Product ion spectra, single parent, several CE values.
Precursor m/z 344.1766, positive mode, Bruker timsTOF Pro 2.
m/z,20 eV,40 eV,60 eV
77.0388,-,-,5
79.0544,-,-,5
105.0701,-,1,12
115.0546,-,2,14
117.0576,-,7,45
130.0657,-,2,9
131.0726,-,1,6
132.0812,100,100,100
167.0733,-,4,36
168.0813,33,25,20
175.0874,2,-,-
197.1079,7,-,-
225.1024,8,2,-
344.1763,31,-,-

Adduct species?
[M+H]+
Fragment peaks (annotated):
168.0813 C12H10N+; 167.0733 C12H9N+; 132.0812 C9H10N+; 117.0576 C8H7N+; 115.0546 C9H7+; 105.0701 C8H9+
Which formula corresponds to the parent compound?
C22H21N3O
Proposed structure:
O=C(CN1CCc2ccccc21)NC(c1ccccc1)c1ccccn1
